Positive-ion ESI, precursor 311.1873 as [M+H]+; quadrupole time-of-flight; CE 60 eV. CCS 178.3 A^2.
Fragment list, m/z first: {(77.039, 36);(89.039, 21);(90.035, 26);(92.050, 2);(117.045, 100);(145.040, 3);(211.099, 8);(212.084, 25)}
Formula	C18H22N4O
Groups	amide, benzene ring
Smiles	CCN(CC1CC1)C(=O)c1nc(C2CC2)n(-c2ccccc2)n1
